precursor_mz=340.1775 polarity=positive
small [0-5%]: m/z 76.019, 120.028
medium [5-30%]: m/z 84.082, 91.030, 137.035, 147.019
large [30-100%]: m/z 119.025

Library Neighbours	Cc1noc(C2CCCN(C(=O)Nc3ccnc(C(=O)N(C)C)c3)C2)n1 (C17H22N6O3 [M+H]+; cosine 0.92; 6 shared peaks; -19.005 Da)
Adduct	[M+H]+
Candidate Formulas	C18H21N5O2 (+2.1 ppm), C14H26FNO7 (+2.6 ppm), C15H25ClF3N3 (+3.9 ppm); 33 CHNOPSFCl formulas within 10 ppm
Formula	C18H21N5O2
Diagnostic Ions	84.082 = tetrahydropyridinium (piperidine type)
Name	5-{[3-(phenylamino)piperidine-1-carbonyl]amino}pyridine-2-carboxamide
Smiles	NC(=O)c1ccc(NC(=O)N2CCCC(Nc3ccccc3)C2)cn1
Instrument	Bruker timsTOF Pro 2
Collision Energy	60 eV
Ccs	180.1
